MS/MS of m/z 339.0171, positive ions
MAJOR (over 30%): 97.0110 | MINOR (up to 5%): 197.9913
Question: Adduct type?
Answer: [M+H]+
Question: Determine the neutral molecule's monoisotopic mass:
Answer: 338.0088
Question: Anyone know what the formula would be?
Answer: C14H15BrN2OS
Question: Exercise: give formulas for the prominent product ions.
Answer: 197.9913 C8H9BrN+; 97.0110 C5H5S+
Question: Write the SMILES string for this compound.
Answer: CN(Cc1ccsc1)C(C(N)=O)c1cccc(Br)c1
Question: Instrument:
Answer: Bruker timsTOF Pro 2
Question: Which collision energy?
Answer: 40 eV
